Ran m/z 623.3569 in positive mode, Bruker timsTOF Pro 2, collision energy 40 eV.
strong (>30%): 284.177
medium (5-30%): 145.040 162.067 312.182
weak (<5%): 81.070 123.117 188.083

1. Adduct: [2M+H]+
2. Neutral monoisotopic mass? 311.1746
3. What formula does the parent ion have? C34H43N10O2+
4. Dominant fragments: 312.182 C17H22N5O+; 123.117 C9H15+
5. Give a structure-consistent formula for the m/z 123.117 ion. C9H15+
6. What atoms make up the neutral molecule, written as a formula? C17H21N5O
7. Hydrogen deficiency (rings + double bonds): 10
8. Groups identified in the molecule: amide; benzene ring; pyrrolidine
9. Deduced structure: CC1CC2CCCCC2N1C(=O)c1cccc(-n2cnnn2)c1
